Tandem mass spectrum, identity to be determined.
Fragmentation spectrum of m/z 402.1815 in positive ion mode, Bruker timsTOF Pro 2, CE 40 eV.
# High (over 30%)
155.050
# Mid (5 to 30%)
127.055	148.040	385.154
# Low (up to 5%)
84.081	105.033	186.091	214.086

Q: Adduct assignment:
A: [M+H]+
Q: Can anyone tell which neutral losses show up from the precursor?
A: H3N (ammonia) to 385.154
Q: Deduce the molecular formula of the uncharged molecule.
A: C24H23N3O3
Q: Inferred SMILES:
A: NC(=O)c1ccc(C(=O)N2CCCC(NC(=O)c3ccc4ccccc4c3)C2)cc1
